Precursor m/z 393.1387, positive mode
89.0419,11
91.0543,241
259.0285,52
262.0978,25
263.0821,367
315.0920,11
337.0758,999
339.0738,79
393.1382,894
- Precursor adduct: [M+H]+
- Give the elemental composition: C21H20N4O2S
- For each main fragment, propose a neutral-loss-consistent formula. 337.0758 C17H13N4O2S+, 259.0285 C11H7N4O2S+, 91.0543 C7H7+
- Which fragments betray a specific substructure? 91.0543 = benzyl/tropylium
- Structure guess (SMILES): CCC(C)Sc1nnc(-c2nn(Cc3ccccc3)c(=O)c3ccccc23)o1
- Common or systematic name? 2-benzyl-4-[5-(butan-2-ylsulfanyl)-1,3,4-oxadiazol-2-yl]-1,2-dihydrophthalazin-1-one
- MS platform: Bruker timsTOF Pro 2
- Energy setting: 20 eV
- CCS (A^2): 197.1
